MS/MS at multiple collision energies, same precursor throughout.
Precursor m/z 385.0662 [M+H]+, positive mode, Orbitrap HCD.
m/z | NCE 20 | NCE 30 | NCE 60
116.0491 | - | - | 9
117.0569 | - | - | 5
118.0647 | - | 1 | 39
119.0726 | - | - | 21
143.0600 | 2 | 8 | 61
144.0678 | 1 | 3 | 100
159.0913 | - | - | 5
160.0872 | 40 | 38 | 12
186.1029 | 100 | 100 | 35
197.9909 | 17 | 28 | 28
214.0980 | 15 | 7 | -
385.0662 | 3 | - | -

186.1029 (C11H12N3+) is most intense at low collision energy but is overtaken by 144.0678 (C9H8N2+) at high collision energy.
formula: C18H17BrN4O
smiles: CC(Nc1ccc(Br)cc1)C(=O)NN=Cc1c[nH]c2ccccc12
